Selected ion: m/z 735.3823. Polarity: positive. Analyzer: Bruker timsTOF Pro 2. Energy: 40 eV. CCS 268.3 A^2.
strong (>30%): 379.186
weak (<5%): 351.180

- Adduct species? [2M+Na]+
- Monoisotopic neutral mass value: 356.1961
- Formula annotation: C18H24N6O2
- Translate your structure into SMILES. CCn1nnc(C)c1C(=O)N1CC2CCCC2(c2nnc(C3CC3)o2)C1
